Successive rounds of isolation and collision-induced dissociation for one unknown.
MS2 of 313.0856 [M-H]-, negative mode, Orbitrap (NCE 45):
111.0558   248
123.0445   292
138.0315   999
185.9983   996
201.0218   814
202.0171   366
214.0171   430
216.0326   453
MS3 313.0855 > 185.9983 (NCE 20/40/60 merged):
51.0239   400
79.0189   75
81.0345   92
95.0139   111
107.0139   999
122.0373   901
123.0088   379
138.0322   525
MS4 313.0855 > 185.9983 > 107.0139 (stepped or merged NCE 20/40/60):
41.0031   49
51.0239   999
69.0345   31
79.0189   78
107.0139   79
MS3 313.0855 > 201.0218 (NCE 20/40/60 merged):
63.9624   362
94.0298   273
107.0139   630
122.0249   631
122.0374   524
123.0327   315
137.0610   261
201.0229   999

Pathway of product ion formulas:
C13H17N2O5S- -(C6H11N2O)-> C7H6O4S-
C13H17N2O5S- -(C5H8N2O)-> C8H9O4S-
Q: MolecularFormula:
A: C13H18N2O5S
Q: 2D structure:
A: COc1ccc(S(=O)(=O)NCC(=O)NC2CC2)cc1OC
